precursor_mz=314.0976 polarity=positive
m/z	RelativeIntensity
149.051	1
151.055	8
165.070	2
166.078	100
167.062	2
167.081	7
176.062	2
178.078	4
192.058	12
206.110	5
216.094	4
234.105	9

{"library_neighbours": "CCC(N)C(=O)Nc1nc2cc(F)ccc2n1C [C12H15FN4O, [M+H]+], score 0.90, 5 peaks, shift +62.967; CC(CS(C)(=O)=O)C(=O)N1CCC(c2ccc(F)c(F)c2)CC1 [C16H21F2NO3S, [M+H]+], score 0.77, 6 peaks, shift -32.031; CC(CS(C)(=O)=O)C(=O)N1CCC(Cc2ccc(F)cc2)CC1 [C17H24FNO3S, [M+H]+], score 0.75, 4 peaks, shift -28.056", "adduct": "[M+H]+", "formula": "C13H16FN3O3S", "precursor_ion": "C13H17FN3O3S+", "smiles": "CC(CS(C)(=O)=O)C(=O)Nc1nc2cc(F)ccc2n1C", "instrument": "Bruker timsTOF Pro 2", "collision_energy": "40 eV", "ccs": "165.1"}
